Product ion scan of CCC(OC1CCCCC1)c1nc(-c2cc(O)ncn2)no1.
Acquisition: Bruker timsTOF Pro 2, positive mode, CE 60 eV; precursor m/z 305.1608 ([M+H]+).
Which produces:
<pre>
	peak 68.013 999
	peak 137.046 745 C5H5N4O+
	peak 83.086 617 C6H11+
	peak 138.030 522
	peak 122.035 349
	peak 96.018 331
	peak 95.024 323 C4H3N2O+
	peak 110.036 183
	peak 92.026 105
	peak 70.040 105
	peak 81.071 48 C6H9+
	peak 82.042 46
	peak 121.003 45
	peak 79.055 41 C6H7+
	peak 86.024 39
	peak 67.054 38 C5H7+
</pre>
Ion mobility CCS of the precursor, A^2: 181.2
